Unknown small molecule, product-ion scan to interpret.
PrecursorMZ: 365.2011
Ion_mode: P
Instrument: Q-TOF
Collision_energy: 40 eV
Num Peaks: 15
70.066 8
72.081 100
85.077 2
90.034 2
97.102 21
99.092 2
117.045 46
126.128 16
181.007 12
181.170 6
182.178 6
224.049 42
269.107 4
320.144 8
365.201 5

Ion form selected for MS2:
[M+H]+
Neutral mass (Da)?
364.1933
Give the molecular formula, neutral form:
C18H28N4O2S
What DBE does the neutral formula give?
7
Functional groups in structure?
tertiary amine; nitrile; sulfonamide; pyridine
Structure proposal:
C1CCCC(CN(CCN(C)C)S(=O)(=O)c2cnc(C)c(C#N)c2)C1
